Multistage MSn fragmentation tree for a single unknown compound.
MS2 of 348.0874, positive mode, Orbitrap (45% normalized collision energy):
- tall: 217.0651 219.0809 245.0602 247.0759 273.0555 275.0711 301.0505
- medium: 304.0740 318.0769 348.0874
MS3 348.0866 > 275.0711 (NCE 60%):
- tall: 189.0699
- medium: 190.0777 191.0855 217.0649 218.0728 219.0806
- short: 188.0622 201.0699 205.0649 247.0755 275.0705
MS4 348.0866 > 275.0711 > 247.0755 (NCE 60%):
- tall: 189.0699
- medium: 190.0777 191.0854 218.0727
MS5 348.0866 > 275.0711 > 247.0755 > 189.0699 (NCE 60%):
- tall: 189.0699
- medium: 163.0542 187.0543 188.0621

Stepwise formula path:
C20H14NO5+ -(C2H3NO2)-> C18H11O3+ -(CO)-> C17H11O2+ -(C2H2O2)-> C15H9+
In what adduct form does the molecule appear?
[M+H]+
Formula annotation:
C20H13NO5
Enter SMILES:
O=C1NCc2c1cc1ccc3c(c1c2-c1ccc2c(c1)OCO2)OCO3
Compound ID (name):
Helioxanthin derivative 5-4-2
